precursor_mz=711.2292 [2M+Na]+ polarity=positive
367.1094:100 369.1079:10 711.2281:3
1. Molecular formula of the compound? C18H20N2O3S
2. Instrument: Bruker timsTOF Pro 2
3. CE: 20/40/60 eV combined
4. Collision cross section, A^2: 258.5
